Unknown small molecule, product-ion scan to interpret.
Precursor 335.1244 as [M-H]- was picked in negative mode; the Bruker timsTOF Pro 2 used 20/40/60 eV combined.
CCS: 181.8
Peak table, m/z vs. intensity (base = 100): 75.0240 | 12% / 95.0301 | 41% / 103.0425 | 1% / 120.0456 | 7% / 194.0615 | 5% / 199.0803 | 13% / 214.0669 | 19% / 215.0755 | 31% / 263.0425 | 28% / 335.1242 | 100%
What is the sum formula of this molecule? C17H21FN2O2S. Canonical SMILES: CCN(CC)S(=O)(=O)c1ccc(NCc2ccccc2F)cc1.
